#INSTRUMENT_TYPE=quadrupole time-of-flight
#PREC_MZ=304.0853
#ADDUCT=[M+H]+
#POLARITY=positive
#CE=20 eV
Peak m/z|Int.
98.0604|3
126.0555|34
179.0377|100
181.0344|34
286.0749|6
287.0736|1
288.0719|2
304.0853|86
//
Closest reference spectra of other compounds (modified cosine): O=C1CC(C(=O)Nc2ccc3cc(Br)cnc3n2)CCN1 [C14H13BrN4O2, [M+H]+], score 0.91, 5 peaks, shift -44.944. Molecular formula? C15H14ClN3O2. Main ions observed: 286.0749 C15H13ClN3O+, 179.0377 C9H8ClN2+, 126.0555 C6H8NO2+, 98.0604 C5H8NO+. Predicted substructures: amide, lactam, benzene ring, pyridine, aryl chloride. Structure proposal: O=C1CC(C(=O)Nc2ccc3cccc(Cl)c3n2)CCN1.
